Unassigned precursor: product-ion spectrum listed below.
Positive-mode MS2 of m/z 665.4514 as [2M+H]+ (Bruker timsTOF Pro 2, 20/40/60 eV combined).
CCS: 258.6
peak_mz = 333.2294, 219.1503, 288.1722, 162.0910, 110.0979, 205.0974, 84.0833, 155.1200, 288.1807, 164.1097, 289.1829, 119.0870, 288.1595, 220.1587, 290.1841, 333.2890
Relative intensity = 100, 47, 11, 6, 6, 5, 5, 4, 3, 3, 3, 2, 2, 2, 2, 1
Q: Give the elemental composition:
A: C18H28N4O2
Q: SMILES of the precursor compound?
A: CN(C)C(=O)N1CCC(NC2CCCOC2c2ccncc2)CC1
